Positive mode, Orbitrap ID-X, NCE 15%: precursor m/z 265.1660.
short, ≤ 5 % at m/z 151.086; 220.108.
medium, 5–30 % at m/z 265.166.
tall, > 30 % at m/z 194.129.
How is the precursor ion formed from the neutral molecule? [M+H]+
So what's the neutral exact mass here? 264.1586
So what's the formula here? C13H20N4O2
Deduced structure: CCNC(=O)N1CCN(c2cc(OC)ccn2)CC1
